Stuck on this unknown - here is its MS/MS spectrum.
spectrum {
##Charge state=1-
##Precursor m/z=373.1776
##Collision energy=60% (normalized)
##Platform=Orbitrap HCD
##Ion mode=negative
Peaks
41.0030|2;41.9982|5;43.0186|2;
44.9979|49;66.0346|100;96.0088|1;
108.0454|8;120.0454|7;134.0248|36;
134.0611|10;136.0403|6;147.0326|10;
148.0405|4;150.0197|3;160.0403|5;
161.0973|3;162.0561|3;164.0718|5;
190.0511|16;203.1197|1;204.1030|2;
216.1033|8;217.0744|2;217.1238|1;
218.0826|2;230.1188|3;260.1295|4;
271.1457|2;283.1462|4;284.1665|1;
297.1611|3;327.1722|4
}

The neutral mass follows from [M+HCOO]- as 373.1776 - 44.9982 = 328.1794 Da.
5 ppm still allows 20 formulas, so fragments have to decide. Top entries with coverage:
C12H24N8OS +0.1 ppm, 98%
C19H24N2O3 +2.1 ppm, 98%
C17H26F2N2S +2.8 ppm, 96%
Parsimony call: C19H24N2O3 (+2.1 ppm, RDBE 9) beats C12H24N8OS, which covers the fragments equally but needs more heteroatom kinds.
Formulas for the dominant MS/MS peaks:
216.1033 C13H14NO2-, loss of C7H11NO3
190.0511 C10H8NO3-, loss of C10H17NO2
147.0326 C8H5NO2-, loss of C12H20NO3
136.0403 C7H6NO2-, loss of C13H19NO3
134.0611 C8H8NO-, loss of C12H17NO4
134.0248 C7H4NO2-, loss of C13H21NO3
120.0454 C7H6NO-, loss of C13H19NO4
108.0454 C6H6NO-, loss of C14H19NO4
66.0346 C4H4N-, loss of C16H21NO5
Solution: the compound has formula C19H24N2O3 and SMILES CC(C)CC(C(=O)Nc1ccc2c(c1)OCCCO2)n1cccc1.
